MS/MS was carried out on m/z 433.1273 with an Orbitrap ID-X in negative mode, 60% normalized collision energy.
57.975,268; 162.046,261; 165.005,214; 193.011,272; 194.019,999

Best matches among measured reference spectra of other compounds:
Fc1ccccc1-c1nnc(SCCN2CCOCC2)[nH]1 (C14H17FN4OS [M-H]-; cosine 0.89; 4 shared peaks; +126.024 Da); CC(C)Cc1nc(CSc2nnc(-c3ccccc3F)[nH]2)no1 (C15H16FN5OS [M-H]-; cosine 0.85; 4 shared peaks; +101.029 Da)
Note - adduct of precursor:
[M+Cl]-
So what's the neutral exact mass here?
398.1577
Elemental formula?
C21H23FN4OS
What's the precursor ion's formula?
C21H23ClFN4OS-
Determine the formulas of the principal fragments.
194.019 C8H5FN3S-
Candidate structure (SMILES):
CC(CCc1ccccc1)NC(=O)C(C)Sc1n[nH]c(-c2ccccc2F)n1
